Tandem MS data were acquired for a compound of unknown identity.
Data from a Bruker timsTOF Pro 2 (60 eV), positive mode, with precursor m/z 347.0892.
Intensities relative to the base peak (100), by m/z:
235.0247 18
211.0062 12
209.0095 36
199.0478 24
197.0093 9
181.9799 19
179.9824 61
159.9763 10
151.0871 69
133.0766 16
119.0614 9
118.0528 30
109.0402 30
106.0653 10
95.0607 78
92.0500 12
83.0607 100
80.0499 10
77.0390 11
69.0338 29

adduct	[M+H]+
neutral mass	346.0808
precursor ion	C14H15ClF3N4O+
fragments	151.0871 C8H11N2O+; 95.0607 C5H7N2+; 83.0607 C4H7N2+
formula	C14H14ClF3N4O
rdbe	8
groups	aniline nitrogen; pyridine; pyrazole; trifluoromethyl; aryl chloride
smiles	C1(c2ccnn2C)OCCC1Nc1ncc(C(F)(F)F)cc1Cl
